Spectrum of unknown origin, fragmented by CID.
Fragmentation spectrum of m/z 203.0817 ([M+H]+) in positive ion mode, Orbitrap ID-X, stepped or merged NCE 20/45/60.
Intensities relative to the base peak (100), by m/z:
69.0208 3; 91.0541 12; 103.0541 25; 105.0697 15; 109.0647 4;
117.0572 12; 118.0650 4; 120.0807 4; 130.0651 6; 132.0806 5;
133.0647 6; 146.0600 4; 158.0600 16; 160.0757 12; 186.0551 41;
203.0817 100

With [M+H]+ as the ion type, we get M = 203.0817 - 1.0073 = 202.0744.
The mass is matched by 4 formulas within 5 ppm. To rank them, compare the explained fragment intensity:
C11H10N2O2 +1.0 ppm, 100%
C8H11FN2O3 -4.7 ppm, 22%
C8H14ClF3 +4.0 ppm, 0%
Most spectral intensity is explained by C11H10N2O2; it sits at +1.0 ppm with RDBE 8.
Peak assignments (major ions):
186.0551 C11H8NO2+, loss of ammonia (H3N)
109.0647 C7H9O+, loss of C4H2N2O
91.0541 C7H7+, loss of C4H4N2O2
Matched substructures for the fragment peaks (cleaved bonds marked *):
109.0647 *Oc1cccc(C)c1
91.0541 *c1cccc(C)c1
Class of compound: Ethers
The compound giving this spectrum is Tolimidone, C11H10N2O2, SMILES O(c1cnc(=O)[nH]c1)c1cccc(C)c1.
